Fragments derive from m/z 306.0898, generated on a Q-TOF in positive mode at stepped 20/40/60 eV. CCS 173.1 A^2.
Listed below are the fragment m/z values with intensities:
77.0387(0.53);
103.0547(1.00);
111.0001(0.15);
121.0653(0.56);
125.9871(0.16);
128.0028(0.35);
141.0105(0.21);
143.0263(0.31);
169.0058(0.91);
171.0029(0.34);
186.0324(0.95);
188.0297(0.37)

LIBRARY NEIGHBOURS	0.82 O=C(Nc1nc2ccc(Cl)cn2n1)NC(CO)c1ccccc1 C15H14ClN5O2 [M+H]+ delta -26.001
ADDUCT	[M+H]+
NEUTRAL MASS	305.0819
FORMULA	C16H16ClNO3
FRAGMENTS	186.0324 C8H9ClNO2+; 169.0058 C8H6ClO2+; 103.0547 C8H7+
SMILES	COc1cc(C(=O)NC(CO)c2ccccc2)ccc1Cl
